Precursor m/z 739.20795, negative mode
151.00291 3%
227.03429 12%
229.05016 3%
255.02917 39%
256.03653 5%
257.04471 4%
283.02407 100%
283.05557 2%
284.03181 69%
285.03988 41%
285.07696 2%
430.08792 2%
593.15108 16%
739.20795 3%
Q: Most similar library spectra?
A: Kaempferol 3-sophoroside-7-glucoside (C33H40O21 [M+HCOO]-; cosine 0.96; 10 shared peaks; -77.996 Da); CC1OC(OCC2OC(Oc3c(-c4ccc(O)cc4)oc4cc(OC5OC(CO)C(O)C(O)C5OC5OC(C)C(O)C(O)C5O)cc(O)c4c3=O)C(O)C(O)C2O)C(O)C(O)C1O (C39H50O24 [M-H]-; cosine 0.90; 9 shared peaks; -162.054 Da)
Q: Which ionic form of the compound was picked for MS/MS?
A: [M-H]-
Q: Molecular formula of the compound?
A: C33H40O19
Q: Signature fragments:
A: 151.00291 = flavonoid A-ring RDA ion (1,3A-)
Q: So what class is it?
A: Phenylpropanoids and polyketides > Flavonoids
Q: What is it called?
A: Robinin
Q: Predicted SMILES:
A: CC1OC(OCC2OC(Oc3c(-c4ccc(O)cc4)oc4cc(OC5OC(C)C(O)C(O)C5O)cc(O)c4c3=O)C(O)C(O)C2O)C(O)C(O)C1O
Q: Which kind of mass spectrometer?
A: Orbitrap ID-X
Q: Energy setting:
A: merged NCE 20/30/60
